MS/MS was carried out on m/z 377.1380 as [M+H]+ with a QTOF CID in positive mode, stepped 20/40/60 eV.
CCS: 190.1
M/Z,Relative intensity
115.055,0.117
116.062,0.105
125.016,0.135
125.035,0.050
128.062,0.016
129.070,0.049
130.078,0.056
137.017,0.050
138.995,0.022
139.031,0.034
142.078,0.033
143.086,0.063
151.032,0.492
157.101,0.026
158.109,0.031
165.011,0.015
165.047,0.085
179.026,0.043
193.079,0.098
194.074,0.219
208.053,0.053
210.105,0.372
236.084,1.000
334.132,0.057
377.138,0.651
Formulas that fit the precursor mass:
C11H20F4N6O2S (+0.7 ppm), C11H27Cl2N6O2P (-0.8 ppm), C18H21ClN4O3 (+1.3 ppm), C11H23F2N4O6P (-4.3 ppm); 127 CHNOPSFCl formulas within 10 ppm
MolecularFormula:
C18H21ClN4O3
Which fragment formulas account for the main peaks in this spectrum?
236.084 C13H15ClNO+, 210.105 C12H17ClN+, 194.074 C11H13ClN+, 151.032 C9H8Cl+, 125.016 C7H6Cl+
Single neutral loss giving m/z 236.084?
C5H7N3O2
Propose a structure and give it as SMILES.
CC1(c2ccc(Cl)cc2)CCN(C(=O)NCc2cc(C(N)=O)no2)CC1
